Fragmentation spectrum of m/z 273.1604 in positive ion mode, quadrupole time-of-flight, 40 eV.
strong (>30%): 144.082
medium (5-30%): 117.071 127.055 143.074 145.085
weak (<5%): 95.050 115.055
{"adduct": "[M+H]+", "precursor_ion": "C16H21N2O2+", "formula": "C16H20N2O2", "groups": "amide; alcohol; benzene ring; indole", "smiles": "O=C(NCCc1c[nH]c2ccccc12)C1(O)CCCC1", "name": "1-hydroxy-N-[2-(1H-indol-3-yl)ethyl]cyclopentane-1-carboxamide"}
